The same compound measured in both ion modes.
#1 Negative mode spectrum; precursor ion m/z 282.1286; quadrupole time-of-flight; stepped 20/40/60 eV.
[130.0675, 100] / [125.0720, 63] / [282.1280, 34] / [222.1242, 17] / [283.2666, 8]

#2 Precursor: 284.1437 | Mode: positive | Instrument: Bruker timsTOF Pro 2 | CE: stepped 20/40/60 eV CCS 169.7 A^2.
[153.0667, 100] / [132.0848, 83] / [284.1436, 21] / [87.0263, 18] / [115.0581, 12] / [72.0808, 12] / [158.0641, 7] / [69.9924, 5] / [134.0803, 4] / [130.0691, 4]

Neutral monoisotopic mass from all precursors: 283.1359 from 282.1286 as [M-H]-, 283.1364 from 284.1437 as [M+H]+.
Q: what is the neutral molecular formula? C13H21N3O2S. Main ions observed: from the [M-H]- precursor, 222.1242 C11H16N3O2-; 125.0720 C6H9N2O-. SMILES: CC(C)c1cc(NC(=O)N2CCSC(C)(C)C2)no1.
